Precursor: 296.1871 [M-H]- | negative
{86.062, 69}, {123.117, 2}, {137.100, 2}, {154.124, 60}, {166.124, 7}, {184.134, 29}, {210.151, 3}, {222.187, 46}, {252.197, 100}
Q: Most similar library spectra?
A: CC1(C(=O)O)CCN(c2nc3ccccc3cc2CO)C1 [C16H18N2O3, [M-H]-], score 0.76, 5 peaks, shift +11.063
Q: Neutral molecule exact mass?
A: 297.1940
Q: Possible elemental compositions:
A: C16H27NO4 (+1.2 ppm), C14H29F2NOS (+2.0 ppm), C10H28N5O3P (+4.7 ppm), C17H28FNS (+5.8 ppm), C14H24FN5O (-7.1 ppm); 12 CHNOPSFCl formulas within 10 ppm
Q: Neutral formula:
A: C16H27NO4
Q: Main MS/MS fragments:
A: 252.197 C15H26NO2-; 154.124 C9H16NO-; 86.062 C4H8NO-
Q: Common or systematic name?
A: 1-[2,2-dimethyl-3-(oxan-4-yl)propanoyl]piperidine-3-carboxylic acid
Q: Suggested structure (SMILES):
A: CC(C)(CC1CCOCC1)C(=O)N1CCCC(C(=O)O)C1
Q: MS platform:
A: Bruker timsTOF Pro 2
Q: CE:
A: 40 eV
Q: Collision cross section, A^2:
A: 172.6
